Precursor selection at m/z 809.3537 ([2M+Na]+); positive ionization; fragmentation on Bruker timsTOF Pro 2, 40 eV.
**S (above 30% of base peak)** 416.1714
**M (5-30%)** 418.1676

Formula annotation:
C20H28ClN3O3
